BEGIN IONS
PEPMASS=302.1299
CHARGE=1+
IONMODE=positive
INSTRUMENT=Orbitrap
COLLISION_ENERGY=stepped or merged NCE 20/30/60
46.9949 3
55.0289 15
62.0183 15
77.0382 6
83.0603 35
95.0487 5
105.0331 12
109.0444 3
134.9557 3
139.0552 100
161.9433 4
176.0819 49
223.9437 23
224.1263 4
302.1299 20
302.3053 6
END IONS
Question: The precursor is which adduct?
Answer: [M+H]+
Question: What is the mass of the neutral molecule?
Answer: 301.1227
Question: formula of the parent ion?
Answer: C16H17FN3O2+
Question: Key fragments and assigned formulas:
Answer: 176.0819 C9H10N3O+, 139.0552 C8H8FO+, 109.0444 C7H6F+, 105.0331 C7H5O+, 77.0382 C6H5+, 55.0289 C2H3N2+
Question: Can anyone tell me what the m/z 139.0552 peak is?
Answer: C8H8FO+
Question: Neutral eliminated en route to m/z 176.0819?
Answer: C7H7FO
Question: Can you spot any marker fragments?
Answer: 109.0444 = fluorobenzyl; 77.0382 = phenyl
Question: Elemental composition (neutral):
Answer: C16H16FN3O2
Question: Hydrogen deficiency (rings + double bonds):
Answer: 10
Question: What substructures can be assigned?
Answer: methoxy; benzene ring; aryl fluoride
Question: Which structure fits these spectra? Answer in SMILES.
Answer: CCc1noc(-c2cccn2Cc2ccc(OC)c(F)c2)n1
Question: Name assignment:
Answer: 3-ETHYL-5-{1-[(3-FLUORO-4-METHOXYPHENYL)METHYL]-1H-PYRROL-2-YL}-1,2,4-OXADIAZOLE
